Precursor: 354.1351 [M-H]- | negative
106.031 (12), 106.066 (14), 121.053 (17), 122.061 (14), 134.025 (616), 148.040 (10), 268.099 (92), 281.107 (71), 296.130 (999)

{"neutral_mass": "355.1420", "formula": "C20H21NO5", "fragments": "296.130 C18H18NO3-, 281.107 C17H15NO3-, 268.099 C16H14NO3-, 134.025 C7H4NO2-", "groups": "carboxylic acid, amide, benzene ring", "smiles": "CN(C(=O)Cc1ccc2c(c1)CCCO2)c1ccc(OCC(=O)O)cc1", "name": "2-{4-[2-(3,4-dihydro-2H-1-benzopyran-6-yl)-N-methylacetamido]phenoxy}acetic acid", "instrument": "Bruker timsTOF Pro 2", "collision_energy": "40 eV", "ccs": "180.9"}
